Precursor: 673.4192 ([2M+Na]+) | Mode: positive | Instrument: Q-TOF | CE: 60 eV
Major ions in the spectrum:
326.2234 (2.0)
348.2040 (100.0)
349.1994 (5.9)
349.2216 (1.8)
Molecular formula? C20H27N3O
